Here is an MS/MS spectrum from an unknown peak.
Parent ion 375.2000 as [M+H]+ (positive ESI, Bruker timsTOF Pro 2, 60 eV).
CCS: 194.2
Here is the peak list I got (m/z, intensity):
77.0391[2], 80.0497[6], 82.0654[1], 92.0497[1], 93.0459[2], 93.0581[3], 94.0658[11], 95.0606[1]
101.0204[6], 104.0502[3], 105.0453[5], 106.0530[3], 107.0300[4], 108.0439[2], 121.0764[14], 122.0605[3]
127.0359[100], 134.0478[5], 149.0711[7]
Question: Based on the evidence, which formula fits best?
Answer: C20H24F2N4O
Question: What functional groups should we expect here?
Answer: amide, tertiary amine, benzene ring, piperidine, pyrazole, aryl fluoride
Question: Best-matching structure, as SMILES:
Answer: Cn1cc(C2CC2C(=O)NC2CCN(Cc3ccc(F)c(F)c3)CC2)cn1
